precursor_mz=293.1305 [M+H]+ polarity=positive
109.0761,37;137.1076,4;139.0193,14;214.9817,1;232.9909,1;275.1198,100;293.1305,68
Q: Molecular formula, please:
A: C15H17FN2O3
Q: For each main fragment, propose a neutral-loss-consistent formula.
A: 275.1198 C15H16FN2O2+, 139.0193 C7H4FO2+, 137.1076 C8H13N2+, 109.0761 C6H9N2+
Q: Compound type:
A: Benzoic acids and derivatives
Q: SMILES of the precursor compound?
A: Cc1n[nH]c(C)c1CCCOc1cc(C(=O)O)ccc1F
Q: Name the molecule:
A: Acoramidis
Q: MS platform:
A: Orbitrap ID-X
Q: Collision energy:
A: NCE 20
